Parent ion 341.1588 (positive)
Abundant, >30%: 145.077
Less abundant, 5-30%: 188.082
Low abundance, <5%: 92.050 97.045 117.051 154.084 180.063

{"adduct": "[M+H]+", "neutral_mass": "340.1511", "formula": "C16H19F3N4O", "smiles": "CC(NC(=O)N1CCCC(C(F)(F)F)C1)c1nc2ccccc2[nH]1", "instrument": "Bruker timsTOF Pro 2", "collision_energy": "40 eV", "ccs": "176.0"}
